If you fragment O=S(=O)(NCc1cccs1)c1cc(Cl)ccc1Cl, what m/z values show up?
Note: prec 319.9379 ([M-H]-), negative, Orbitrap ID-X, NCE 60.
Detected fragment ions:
[64.970:69] <HO2S->
[82.996:100] <C4H3S->
[99.997:18]
